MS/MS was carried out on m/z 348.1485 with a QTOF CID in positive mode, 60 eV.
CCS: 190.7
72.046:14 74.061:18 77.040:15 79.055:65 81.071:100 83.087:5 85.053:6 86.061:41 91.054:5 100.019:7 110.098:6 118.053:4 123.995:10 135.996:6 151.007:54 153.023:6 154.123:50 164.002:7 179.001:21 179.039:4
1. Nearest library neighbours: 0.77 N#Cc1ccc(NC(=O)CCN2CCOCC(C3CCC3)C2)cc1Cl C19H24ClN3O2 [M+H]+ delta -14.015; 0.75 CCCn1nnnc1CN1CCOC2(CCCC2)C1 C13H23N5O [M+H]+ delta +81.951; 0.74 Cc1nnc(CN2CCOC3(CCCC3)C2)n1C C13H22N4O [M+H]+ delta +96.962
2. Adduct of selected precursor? [M+H]+
3. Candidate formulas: C9H24ClFN7O2P (+3.0 ppm), C18H22ClN3O2 (+3.4 ppm), C11H25NO11 (-4.4 ppm), C8H26ClN9S2 (-8.3 ppm); 65 CHNOPSFCl formulas within 10 ppm
4. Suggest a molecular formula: C18H22ClN3O2
5. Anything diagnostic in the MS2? 77.040 = phenyl
6. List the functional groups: amide; tertiary amine; nitrile; benzene ring; morpholine; aryl chloride
7. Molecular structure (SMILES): C1COCC2(CCCC2)N1CCC(=O)Nc1ccc(C#N)c(Cl)c1
